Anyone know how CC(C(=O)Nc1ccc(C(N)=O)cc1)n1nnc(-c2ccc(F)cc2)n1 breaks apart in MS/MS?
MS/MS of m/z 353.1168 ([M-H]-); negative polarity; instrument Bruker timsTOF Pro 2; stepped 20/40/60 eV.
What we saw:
92.0505 (5, C6H6N-), 95.0302 (5, C6H4F-), 107.0302 (28), 117.0463 (3, C7H5N2-), 135.0365 (76), 135.0561 (14, C7H7N2O-), 151.0570 (11), 161.0356 (53, C8H5N2O2-), 163.0424 (100, C7H4FN4-), 204.0769 (3), 325.1104 (14), 353.1168 (48, C17H14FN6O2-)
Ion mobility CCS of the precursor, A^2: 190.8
